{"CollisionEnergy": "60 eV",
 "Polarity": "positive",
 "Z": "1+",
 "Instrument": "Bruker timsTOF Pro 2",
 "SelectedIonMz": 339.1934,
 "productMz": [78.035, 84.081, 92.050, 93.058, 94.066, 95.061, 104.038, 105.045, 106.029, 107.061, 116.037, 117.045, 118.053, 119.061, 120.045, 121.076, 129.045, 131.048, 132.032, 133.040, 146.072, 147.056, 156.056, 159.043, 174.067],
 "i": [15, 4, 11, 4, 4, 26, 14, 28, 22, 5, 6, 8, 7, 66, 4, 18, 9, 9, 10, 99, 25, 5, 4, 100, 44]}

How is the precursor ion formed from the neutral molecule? [M+H]+. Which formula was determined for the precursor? C18H23N6O+. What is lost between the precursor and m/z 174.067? C9H15N3. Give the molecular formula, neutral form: C18H22N6O. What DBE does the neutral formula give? 11. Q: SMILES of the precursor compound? Cn1cc(-c2c[nH]cc2C(=O)N2CCC(c3ccnn3C)CC2)cn1.
